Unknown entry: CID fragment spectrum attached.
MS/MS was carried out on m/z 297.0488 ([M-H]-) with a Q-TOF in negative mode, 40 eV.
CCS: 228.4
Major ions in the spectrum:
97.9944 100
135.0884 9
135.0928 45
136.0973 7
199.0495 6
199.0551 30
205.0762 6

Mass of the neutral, [M-H]- basis: 297.0488 + 1.0073 = 298.0561 Da
My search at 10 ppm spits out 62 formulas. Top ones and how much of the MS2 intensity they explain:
C11H14N4O2S2 +0.9 ppm, 100%
C8H15N2O8P -1.8 ppm, 100%
C9H15ClN2O7 -2.4 ppm, 100%
C8H15FN4O3S2 -3.0 ppm, 100%
C9H19N2O3PS2 -4.7 ppm, 100%
While C11H14N4O2S2 and C8H15N2O8P explain an equal share of the peaks, the assignment goes to C11H14N4O2S2 (+0.9 ppm, RDBE 7).
Taking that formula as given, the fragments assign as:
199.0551 C8H11N2O2S-, loss of C3H2N2S
135.0928 C8H11N2-, loss of C3H2N2O2S2
97.9944 C3H2N2S-, loss of C8H11N2O2S
For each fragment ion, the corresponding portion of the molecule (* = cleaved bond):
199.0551 *S(=O)(=O)c1cn2c(n1)CCCC2C
135.0928 *c1cn2c(n1)CCCC2C
97.9944 *Nc1nccs1
Everything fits 5-methyl-N-(1,3-thiazol-2-yl)-5H,6H,7H,8H-imidazo[1,2-a]pyridine-2-sulfonamide, C11H14N4O2S2, SMILES CC1CCCc2nc(S(=O)(=O)Nc3nccs3)cn21.
